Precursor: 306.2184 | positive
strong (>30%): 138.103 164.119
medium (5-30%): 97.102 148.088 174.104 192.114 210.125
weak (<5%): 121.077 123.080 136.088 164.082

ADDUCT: [M+H]+
FORMULA: C17H27N3O2
FRAGMENTS: 210.125 C10H16N3O2+; 192.114 C10H14N3O+; 174.104 C10H12N3+; 164.119 C9H14N3+; 148.088 C8H10N3+; 138.103 C7H12N3+; 97.102 C7H13+
SMILES: c1(C)c(C2CC2)n[nH]c1NC(=O)C(C)OC1CCCC(C)C1
NAME: N-(3-cyclopropyl-4-methyl-1H-pyrazol-5-yl)-2-[(3-methylcyclohexyl)oxy]propanamide
INSTRUMENT: Bruker timsTOF Pro 2
COLLISION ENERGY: 40 eV
CCS: 183.6
